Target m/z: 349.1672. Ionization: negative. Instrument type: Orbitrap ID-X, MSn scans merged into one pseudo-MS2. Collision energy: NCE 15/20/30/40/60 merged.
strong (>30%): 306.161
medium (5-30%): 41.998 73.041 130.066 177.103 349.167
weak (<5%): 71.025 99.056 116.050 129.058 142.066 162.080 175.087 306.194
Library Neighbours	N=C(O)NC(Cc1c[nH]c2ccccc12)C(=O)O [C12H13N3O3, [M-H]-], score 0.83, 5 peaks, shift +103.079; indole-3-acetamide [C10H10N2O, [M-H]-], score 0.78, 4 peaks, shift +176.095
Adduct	[M-H]-
Formula	C20H22N4O2
Fragments	306.161 C19H20N3O-, 177.103 C10H13N2O-, 41.998 CNO-
Neutral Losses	CHNO (isocyanic acid) to 306.161
Diagnostic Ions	41.998 = cyanate
Smiles	CC(NC(=O)C(Cc1c[nH]c2ccccc12)NC(N)=O)c1ccccc1
